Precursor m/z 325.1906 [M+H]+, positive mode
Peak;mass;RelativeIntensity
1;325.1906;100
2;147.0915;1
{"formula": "C20H24N2O2", "rdbe": "10", "smiles": "CCc1nc2ccccc2n1CC(O)COc1ccc(C)c(C)c1", "instrument": "Orbitrap ID-X", "collision_energy": "NCE 20%"}
